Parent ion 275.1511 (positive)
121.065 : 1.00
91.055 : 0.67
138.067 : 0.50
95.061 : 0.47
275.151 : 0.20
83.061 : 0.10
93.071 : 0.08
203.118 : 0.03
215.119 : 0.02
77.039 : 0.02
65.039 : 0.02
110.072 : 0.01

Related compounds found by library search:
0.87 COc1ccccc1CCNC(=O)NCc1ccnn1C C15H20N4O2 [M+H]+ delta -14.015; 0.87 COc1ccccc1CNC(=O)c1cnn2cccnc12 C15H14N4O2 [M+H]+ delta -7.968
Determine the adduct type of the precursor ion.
[M+H]+
Neutral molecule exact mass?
274.1430
State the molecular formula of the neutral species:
C14H18N4O2
Assign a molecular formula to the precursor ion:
C14H19N4O2+
Which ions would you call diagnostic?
91.055 = benzyl/tropylium; 77.039 = phenyl
Molecular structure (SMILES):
COc1ccccc1CNC(=O)NCc1ccnn1C
Which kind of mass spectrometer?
Bruker timsTOF Pro 2
Collision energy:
stepped 20/40/60 eV
Collision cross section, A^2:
167.2
